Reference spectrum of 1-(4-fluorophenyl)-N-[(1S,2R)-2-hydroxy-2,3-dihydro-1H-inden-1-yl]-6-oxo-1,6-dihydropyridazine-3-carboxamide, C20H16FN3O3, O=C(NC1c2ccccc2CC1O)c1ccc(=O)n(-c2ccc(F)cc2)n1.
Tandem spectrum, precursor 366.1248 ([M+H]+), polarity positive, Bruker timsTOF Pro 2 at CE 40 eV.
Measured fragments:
133.065;100% "C9H9O+", 105.070;22% "C8H9+", 217.041;20% "C11H6FN2O2+", 234.068;17% "C11H9FN3O2+", 191.062;10% "C10H8FN2O+", 115.054;9% "C9H7+", 123.036;8%, 103.055;5%, 95.029;5% "C6H4F+", 91.054;4% "C7H7+", 189.047;4% "C10H6FN2O+"
Ion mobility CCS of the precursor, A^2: 190.5
